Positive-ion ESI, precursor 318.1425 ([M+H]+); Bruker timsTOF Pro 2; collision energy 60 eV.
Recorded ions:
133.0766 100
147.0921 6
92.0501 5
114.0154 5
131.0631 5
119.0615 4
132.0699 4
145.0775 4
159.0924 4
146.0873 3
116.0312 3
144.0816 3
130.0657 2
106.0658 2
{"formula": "C17H17F2N3O", "smiles": "CC1CN(C)c2ccccc2N(C(=O)c2ncc(F)cc2F)C1"}
